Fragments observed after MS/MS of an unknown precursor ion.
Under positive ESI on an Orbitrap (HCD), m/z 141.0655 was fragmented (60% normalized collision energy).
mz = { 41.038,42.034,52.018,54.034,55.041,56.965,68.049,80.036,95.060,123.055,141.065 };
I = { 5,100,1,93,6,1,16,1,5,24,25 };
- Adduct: [M+H]+
- Which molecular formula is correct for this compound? C6H8N2O2
- SMILES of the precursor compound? Cc1cn(C)nc1C(=O)O
- What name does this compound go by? 1,4-Dimethyl-1H-pyrazole-3-carboxylic acid
